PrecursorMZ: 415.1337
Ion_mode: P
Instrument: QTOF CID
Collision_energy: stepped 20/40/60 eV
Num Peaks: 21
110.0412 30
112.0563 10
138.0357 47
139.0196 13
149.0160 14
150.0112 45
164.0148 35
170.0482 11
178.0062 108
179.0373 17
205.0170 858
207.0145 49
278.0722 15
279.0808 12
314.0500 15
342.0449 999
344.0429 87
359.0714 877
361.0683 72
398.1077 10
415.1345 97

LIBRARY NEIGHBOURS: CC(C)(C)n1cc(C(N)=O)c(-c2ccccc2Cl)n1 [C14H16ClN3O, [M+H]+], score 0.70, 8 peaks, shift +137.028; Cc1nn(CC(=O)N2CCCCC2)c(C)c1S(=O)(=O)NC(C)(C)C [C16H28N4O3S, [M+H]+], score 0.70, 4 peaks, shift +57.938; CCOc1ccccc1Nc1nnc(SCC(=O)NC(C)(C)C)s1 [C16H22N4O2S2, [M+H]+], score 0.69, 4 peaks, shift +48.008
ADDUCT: [M+H]+
NEUTRAL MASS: 414.1259
FORMULA: C21H20ClFN4O2
FRAGMENTS: 359.0714 C17H13ClFN4O2+, 342.0449 C17H10ClFN3O2+, 164.0148 C8H3FNO2+, 138.0357 C7H5FNO+
SMILES: CC(C)(C)n1cc(C(=O)Nc2ccc(F)c(C(N)=O)c2)c(-c2ccccc2Cl)n1
